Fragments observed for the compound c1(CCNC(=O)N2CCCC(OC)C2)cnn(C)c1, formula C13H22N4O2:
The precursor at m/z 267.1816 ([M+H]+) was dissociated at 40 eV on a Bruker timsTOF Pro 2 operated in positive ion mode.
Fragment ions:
70.066	7
82.066	9
84.081	100
96.081	2
109.076	22
110.060	4
116.108	8
142.086	8
152.082	3
Collision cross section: 158.9
